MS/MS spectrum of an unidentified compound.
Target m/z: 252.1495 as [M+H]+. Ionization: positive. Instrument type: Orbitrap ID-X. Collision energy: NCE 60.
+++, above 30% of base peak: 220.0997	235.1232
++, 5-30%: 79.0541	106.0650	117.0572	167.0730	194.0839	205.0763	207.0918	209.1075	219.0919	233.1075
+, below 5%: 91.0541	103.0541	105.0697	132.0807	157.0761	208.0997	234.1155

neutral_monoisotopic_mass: 251.1422
Molecular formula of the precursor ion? C16H18N3+
Annotated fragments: 235.1232 C16H15N2+; 220.0997 C15H12N2+; 219.0919 C15H11N2+; 209.1075 C14H13N2+; 207.0918 C14H11N2+
Give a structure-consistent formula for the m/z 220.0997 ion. C15H12N2+
So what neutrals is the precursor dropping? H3N (ammonia) to 235.1232
What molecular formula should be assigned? C16H17N3
Rings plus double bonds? 10
What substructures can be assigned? primary amine; benzene ring; imidazole
Inferred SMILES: Cc1cccc2nc(C(C)N)n(-c3ccccc3)c12
Can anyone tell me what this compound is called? (R)-1-(7-METHYL-1-PHENYL-1H-BENZO[D]IMIDAZOL-2-YL)ETHANAMINE
